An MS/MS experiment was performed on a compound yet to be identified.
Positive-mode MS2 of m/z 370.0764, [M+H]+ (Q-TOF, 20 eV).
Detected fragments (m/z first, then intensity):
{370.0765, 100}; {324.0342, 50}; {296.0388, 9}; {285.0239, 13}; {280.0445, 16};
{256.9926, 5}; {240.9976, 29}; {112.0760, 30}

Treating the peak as [M+H]+ leaves a neutral of 370.0764 - 1.0073 = 369.0691 Da.
Allowing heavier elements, C15H20BrN3O3 fits at +0.9 ppm (RDBE 7).
Key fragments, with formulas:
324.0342 C13H15BrN3O2+, loss of ethanol (C2H6O)
296.0388 C12H15BrN3O+, loss of C3H6O2 (methyl acetate or propionic acid)
285.0239 C11H14BrN2O2+, loss of C4H7NO
280.0445 C12H15BrN3+, loss of C3H6O3
256.9926 C9H10BrN2O2+, loss of C6H11NO
240.9976 C9H10BrN2O+, loss of C6H11NO2
112.0760 C6H10NO+, loss of C9H11BrN2O2
Putative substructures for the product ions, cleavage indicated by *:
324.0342 *C(=O)c1nc(N(C)CCN2CCCC2=O)ccc1Br
296.0388 *c1nc(N(C)CCN2CCCC2=O)ccc1Br
285.0239 *CCN(C)c1ccc(Br)c(C(=O)OCC)n1
256.9926 *N(C)c1ccc(Br)c(C(=O)OCC)n1
Candidate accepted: CCOC(=O)c1nc(N(C)CCN2CCCC2=O)ccc1Br, C15H20BrN3O3.
Isomers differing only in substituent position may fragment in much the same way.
